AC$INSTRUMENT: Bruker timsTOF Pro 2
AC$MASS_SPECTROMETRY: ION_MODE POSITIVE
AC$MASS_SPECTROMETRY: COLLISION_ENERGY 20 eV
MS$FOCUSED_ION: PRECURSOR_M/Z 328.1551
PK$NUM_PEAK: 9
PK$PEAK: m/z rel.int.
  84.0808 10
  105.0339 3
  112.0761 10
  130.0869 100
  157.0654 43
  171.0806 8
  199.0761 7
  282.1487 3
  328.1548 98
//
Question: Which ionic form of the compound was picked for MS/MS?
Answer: [M+H]+
Question: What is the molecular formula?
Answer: C19H21NO4
Question: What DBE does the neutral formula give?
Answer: 10
Question: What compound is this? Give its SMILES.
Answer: CC1(C(=O)O)CCN(C(=O)CCc2ccc(-c3ccccc3)o2)C1
